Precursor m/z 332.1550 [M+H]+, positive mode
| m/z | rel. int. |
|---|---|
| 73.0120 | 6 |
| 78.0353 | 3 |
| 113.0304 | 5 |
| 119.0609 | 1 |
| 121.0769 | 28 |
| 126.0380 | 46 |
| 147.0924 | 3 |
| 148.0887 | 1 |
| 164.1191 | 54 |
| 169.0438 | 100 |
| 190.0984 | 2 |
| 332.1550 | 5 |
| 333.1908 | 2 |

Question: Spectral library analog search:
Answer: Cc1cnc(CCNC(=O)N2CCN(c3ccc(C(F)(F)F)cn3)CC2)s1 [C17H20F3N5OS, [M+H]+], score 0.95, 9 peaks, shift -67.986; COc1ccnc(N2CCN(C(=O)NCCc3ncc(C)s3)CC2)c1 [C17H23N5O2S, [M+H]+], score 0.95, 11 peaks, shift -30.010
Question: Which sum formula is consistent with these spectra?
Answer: C16H21N5OS
Question: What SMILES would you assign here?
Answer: Cc1cnc(CCNC(=O)N2CCN(c3ccccn3)CC2)s1
Question: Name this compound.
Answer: N-[2-(5-methyl-1,3-thiazol-2-yl)ethyl]-4-(pyridin-2-yl)piperazine-1-carboxamide
Question: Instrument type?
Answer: Bruker timsTOF Pro 2
Question: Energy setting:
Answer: stepped 20/40/60 eV
